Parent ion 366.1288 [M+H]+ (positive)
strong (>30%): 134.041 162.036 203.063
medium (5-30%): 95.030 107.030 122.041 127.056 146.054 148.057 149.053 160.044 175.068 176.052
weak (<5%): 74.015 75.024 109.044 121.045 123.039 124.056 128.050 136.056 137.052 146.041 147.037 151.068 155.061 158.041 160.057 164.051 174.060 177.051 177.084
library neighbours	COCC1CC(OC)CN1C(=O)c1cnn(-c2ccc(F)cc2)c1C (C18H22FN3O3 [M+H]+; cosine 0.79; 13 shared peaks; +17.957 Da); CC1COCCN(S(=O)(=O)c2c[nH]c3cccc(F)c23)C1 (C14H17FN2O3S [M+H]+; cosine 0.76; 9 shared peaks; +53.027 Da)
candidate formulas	C17H20FN3O3S (+1.6 ppm), C15H20ClN7S (+7.1 ppm), C15H19F4N3OS (+8.3 ppm), C12H18F3N7OS (-8.3 ppm); 101 CHNOPSFCl formulas within 10 ppm
formula	C17H20FN3O3S
fragments	175.068 C10H8FN2+; 146.041 C9H5FN+; 95.030 C6H4F+
groups	amide, sulfone, benzene ring, pyrazole, aryl fluoride
smiles	Cc1nn(-c2cccc(F)c2)cc1C(=O)N1CCS(=O)(=O)CC(C)C1
instrument	Bruker timsTOF Pro 2
collision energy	60 eV
ccs	187.6
